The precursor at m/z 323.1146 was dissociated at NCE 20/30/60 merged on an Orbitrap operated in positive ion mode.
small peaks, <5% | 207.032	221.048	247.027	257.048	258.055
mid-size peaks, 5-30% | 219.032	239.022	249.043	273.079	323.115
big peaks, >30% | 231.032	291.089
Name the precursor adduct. [M+H]+
Which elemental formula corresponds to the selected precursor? C16H20ClN2O3+
What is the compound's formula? C16H19ClN2O3
Hydrogen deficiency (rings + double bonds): 8
Structure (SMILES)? COC(=O)c1c(NCCC(C)C)c2cccc(Cl)c2[nH]c1=O
Compound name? METHYL 8-CHLORO-4-[(3-METHYLBUTYL)AMINO]-2-OXO-1,2-DIHYDROQUINOLINE-3-CARBOXYLATE
